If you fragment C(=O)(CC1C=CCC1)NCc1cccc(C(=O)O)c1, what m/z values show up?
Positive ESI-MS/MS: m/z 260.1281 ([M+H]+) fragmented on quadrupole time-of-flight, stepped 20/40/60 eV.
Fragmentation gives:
mass: 77.0393, 79.0550, 81.0707, 83.0863, 89.0393, 91.0548, 107.0496, 119.0497, 135.0446, 218.1182, 242.1182, 260.1286
norm. int.: 22, 10, 11, 11, 6, 6, 10, 6, 100, 3, 16, 23
label: C6H5+, C6H7+, C6H9+, C6H11+, C7H5+, C7H7+, C7H7O+, C8H7O+, C8H7O2+, C13H16NO2+, C15H16NO2+, C15H18NO3+
CCS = 162.9
